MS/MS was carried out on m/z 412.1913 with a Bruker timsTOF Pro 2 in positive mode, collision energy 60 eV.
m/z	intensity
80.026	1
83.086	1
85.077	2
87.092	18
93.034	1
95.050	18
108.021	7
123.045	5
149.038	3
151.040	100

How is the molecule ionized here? [M+H]+. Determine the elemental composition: C19H29N3O5S. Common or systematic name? N-cyclohexyl-4-(2-hydroxy-4-methoxybenzoyl)-N-methylpiperazine-1-sulfonamide. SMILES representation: COc1ccc(C(=O)N2CCN(S(=O)(=O)N(C)C3CCCCC3)CC2)c(O)c1.
